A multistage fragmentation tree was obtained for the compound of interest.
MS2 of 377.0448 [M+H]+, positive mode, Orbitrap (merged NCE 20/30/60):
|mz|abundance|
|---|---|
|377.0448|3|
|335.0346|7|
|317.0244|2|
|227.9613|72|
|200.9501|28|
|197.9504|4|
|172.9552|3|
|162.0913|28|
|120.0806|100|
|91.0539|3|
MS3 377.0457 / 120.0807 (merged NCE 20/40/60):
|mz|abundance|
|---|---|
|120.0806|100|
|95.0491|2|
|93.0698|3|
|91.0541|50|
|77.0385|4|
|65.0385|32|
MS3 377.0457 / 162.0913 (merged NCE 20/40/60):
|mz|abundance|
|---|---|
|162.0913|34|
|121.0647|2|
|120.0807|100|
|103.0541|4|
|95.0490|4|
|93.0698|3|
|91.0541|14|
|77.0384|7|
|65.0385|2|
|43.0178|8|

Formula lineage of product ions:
C18H15Cl2N2O3+, minus C10H5Cl2NO3 gives C8H10N+
C18H15Cl2N2O3+, minus C8H3Cl2NO2 gives C10H12NO+
Formula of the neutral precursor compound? C18H14Cl2N2O3. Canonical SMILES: CC(=O)N(CN1C(=O)c2cc(Cl)c(Cl)cc2C1=O)c1ccccc1C. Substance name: N-[(5,6-dichloro-1,3-dioxo-1,3-dihydro-2H-isoindol-2-yl)methyl]-N-(2-methylphenyl)acetamide.
